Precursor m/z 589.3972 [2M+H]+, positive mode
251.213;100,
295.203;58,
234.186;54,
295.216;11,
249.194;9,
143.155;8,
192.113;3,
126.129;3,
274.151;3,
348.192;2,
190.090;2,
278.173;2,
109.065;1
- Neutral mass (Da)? 294.1943
- What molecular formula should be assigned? C16H26N2O3
- RDBE: 5
- Propose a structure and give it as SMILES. C1CC(CN)CCC1CNC(=O)C1(C(=O)O)CC=CCC1
- Instrument: Bruker timsTOF Pro 2
- Collision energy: 40 eV
- CCS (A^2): 235.3
